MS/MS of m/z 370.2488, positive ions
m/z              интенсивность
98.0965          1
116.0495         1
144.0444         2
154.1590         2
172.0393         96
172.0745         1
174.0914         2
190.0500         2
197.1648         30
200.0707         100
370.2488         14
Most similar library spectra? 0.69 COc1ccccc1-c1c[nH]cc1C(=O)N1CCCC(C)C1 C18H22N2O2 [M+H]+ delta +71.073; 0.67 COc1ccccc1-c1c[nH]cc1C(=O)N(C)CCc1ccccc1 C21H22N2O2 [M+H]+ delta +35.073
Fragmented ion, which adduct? [M+H]+
Computed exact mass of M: 369.2416
Formulas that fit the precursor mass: C22H31N3O2 (-0.3 ppm), C14H33ClFN7O (-1.1 ppm), C14H35N5O4S (+1.5 ppm), C15H28FN9O (+3.9 ppm), C20H36NO3P (-4.8 ppm); 14 CHNOPSFCl formulas within 5 ppm
Candidate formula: C22H31N3O2
Parent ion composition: C22H32N3O2+
Classification: Indolecarboxylic acids and derivatives
Structural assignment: CCCCN1CCC(CNC(=O)c2c3n(c4ccccc24)CCCO3)CC1
What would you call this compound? Piboserod
Instrument: Orbitrap ID-X
CE: stepped or merged NCE 20/30/60
